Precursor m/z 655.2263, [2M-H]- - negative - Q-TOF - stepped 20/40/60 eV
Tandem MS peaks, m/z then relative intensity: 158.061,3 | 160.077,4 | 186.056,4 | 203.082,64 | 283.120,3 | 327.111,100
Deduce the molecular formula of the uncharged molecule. C16H16N4O4
RDBE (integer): 11
Key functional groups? carboxylic acid; amide; lactam; benzene ring; pyrazole
Annotation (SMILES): CN1C(=O)CC(C(=O)Nc2ccn(CC(=O)O)n2)c2ccccc21
Which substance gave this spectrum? 2-[3-(1-methyl-2-oxo-1,2,3,4-tetrahydroquinoline-4-amido)-1H-pyrazol-1-yl]acetic acid
